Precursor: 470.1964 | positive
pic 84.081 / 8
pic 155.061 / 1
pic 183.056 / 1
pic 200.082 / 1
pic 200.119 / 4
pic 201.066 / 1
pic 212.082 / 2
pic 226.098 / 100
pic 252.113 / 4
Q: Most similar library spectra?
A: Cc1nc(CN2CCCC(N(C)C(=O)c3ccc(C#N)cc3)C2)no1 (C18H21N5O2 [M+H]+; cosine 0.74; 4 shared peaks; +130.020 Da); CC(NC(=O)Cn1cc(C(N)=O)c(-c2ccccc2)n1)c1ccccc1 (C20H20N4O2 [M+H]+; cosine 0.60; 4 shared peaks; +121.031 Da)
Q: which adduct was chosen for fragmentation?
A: [M+H]+
Q: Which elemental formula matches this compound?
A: C24H28ClN5O3
Q: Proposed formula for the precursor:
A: C24H29ClN5O3+
Q: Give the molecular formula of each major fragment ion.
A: 252.113 C15H14N3O+, 226.098 C13H12N3O+, 200.119 C12H14N3+, 84.081 C5H10N+
Q: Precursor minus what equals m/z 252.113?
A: C9H15ClN2O2
Q: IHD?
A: 13
Q: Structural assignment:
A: COc1cc(OC)c(NC(=O)Nc2ccc3nc(N4CCN(C)CC4)cc(C)c3c2)cc1Cl
Q: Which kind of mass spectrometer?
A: Orbitrap ID-X
Q: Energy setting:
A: NCE 60%
